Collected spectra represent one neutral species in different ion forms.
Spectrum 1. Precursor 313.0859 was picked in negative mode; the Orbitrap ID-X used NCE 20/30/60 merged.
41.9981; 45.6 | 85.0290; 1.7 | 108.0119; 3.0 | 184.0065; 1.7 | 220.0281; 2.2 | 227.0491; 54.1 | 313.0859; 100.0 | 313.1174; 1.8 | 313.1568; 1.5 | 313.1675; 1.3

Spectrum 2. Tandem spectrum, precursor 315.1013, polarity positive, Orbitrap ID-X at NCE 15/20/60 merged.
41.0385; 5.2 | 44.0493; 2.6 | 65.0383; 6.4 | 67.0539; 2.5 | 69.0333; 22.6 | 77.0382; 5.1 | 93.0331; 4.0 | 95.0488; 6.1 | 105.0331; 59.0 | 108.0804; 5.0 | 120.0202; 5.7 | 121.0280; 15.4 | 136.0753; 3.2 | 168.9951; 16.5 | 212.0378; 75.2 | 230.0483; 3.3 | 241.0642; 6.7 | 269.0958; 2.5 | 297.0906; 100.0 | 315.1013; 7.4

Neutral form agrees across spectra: 314.0932 from 313.0859 as [M-H]-, 314.0940 from 315.1013 as [M+H]+.
Formula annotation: C13H18N2O5S. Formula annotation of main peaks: from the [M+H]+ precursor, 297.0906 C13H17N2O4S+; 212.0378 C9H10NO3S+; 168.9951 C7H5O3S+; 105.0331 C7H5O+; 69.0333 C4H5O+. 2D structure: CC(CNC(=O)c1cccc(S(=O)(=O)N(C)C)c1)C(=O)O.
